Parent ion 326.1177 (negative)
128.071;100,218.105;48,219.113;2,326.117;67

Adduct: [M-H]-
Candidate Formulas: C14H21N3O4S (-0.9 ppm), C14H19ClFN5O (-3.8 ppm), C7H18F5N7S (-4.5 ppm); 24 CHNOPSFCl formulas within 5 ppm
Formula: C14H21N3O4S
Groups: aniline nitrogen; sulfonamide; carbamate; benzene ring; piperidine
Smiles: CN(C)S(=O)(=O)Nc1cccc(OC(=O)N2CCCCC2)c1
Instrument: Orbitrap ID-X
Collision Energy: merged NCE 20/45/60
